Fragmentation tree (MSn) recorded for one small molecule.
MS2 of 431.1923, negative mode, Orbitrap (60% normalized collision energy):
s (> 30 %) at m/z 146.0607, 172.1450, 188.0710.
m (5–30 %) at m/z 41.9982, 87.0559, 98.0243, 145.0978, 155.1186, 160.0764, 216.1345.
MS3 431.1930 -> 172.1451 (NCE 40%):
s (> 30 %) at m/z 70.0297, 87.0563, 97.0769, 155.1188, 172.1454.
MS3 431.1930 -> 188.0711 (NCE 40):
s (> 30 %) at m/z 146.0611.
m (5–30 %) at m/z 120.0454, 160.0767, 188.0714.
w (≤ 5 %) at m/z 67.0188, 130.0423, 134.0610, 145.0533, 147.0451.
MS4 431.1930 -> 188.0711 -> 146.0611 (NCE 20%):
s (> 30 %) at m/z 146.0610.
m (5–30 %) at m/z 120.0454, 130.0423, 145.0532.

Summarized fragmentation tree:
C21H27N4O6- -(C13H9NO5)-> C8H18N3O-
C21H27N4O6- -(C10H17N3O4)-> C11H10NO2- -(C2H2O)-> C9H8NO-
adduct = [M-H]-
formula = C21H28N4O6
smiles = Cc1c(CC(=O)NCCCCC(NC(=O)C(C)N)C(=O)O)c(=O)oc2cc(N)ccc12
name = D-Ala-Lys-AMCA
